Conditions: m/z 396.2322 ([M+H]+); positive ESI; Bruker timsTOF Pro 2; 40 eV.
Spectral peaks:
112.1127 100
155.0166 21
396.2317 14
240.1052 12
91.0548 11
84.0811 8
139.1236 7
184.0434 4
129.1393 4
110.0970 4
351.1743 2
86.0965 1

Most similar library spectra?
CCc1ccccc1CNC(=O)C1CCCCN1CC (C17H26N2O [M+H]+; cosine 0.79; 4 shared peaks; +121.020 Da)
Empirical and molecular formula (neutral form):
C20H33N3O3S
What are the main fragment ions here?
240.1052 C12H18NO2S+, 155.0166 C7H7O2S+, 112.1127 C7H14N+, 91.0548 C7H7+, 84.0811 C5H10N+
What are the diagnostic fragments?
84.0811 = tetrahydropyridinium (piperidine type)
Elucidated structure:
CCN1CCC(NC(=O)C(CC(C)C)NS(=O)(=O)c2ccc(C)cc2)CC1
Name:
N-(1-ethylpiperidin-4-yl)-4-methyl-2-(4-methylbenzenesulfonamido)pentanamide
